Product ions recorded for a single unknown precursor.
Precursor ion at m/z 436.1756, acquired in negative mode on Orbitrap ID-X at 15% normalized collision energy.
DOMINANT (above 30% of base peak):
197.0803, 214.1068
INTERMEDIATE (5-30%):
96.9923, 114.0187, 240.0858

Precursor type [M-H]-; M(neutral) = 436.1756 + 1.0073 = 437.1829 Da.
Accurate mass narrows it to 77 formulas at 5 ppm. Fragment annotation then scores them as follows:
C19H28N5O5P +0.2 ppm, 100%
C20H28ClN5O4 -0.2 ppm, 100%
C17H31N3O8S -0.7 ppm, 100%
C20H27F4NO5 +0.8 ppm, 100%
C25H27NO6 -2.2 ppm, 100%
Fragment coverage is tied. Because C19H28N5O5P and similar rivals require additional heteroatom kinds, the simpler C25H27NO6 is chosen (-2.2 ppm; RDBE 13).
Product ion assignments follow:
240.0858 C11H14NO5-, loss of C14H12O
214.1068 C10H16NO4-, loss of C15H10O2
197.0803 C10H13O4-, loss of C15H13NO2
114.0187 C4H4NO3-, loss of C21H22O3
96.9923 C4HO3-, loss of C21H25NO3
Each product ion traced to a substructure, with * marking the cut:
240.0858 *C(=O)NC(CC(=O)OC1CCCCC1)C(=O)O
214.1068 *NC(CC(=O)OC1CCCCC1)C(=O)O
197.0803 *C(CC(=O)OC1CCCCC1)C(=O)O
96.9923 *C(=O)CC(*)C(=O)O
What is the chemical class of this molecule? Amino acids, peptides, and analogues
The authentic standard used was Fmoc-Asp(OcHex)-OH, C25H27NO6, SMILES O=C(CC(NC(=O)OCC1c2ccccc2-c2ccccc21)C(=O)O)OC1CCCCC1.
